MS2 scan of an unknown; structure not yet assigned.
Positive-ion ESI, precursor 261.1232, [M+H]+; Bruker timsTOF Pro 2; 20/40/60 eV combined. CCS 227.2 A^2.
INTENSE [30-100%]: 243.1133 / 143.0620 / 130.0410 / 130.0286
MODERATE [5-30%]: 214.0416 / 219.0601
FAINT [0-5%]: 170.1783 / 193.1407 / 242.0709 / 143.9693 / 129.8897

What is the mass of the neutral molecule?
260.1161
What's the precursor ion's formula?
C14H17N2O3+
What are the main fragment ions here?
243.1133 C14H15N2O2+, 143.0620 C9H7N2+, 130.0286 C8H4NO+
Which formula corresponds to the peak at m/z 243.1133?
C14H15N2O2+
Characteristic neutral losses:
H2O (water) to 243.1133
Suggest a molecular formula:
C14H16N2O3
Equivalents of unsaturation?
8
Which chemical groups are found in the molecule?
amide; alcohol; methoxy; nitrile; benzene ring; pyrrolidine
Structure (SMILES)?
COC1CC(CO)N(C(=O)c2cccc(C#N)c2)C1
